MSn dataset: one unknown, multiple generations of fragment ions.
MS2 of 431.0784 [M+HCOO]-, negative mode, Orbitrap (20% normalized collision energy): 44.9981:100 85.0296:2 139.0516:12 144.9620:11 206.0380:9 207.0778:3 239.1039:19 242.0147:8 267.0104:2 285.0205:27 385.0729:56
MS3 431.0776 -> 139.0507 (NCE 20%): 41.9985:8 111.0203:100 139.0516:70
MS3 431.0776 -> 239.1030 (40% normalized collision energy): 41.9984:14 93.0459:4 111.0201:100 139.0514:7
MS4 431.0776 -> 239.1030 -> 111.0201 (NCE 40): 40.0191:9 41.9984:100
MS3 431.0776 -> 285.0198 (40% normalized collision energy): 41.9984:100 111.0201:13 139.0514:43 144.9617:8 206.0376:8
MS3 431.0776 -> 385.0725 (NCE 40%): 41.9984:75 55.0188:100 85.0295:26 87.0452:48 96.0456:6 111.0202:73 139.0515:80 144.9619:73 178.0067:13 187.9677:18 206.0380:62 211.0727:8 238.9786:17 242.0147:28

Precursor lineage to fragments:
C18H21Cl2N2O6- -(C12H14Cl2O4)-> C6H7N2O2-
C18H21Cl2N2O6- -(C7H6Cl2O2)-> C11H15N2O4-
C18H21Cl2N2O6- -(CH2O2)-> C17H19Cl2N2O4-
formula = C17H20Cl2N2O4
name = methyl 3-{[1-(3,5-dichlorobenzoyl)pyrrolidin-2-yl]formamido}-2-methylpropanoate
smiles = COC(=O)C(C)CNC(=O)C1CCCN1C(=O)c1cc(Cl)cc(Cl)c1
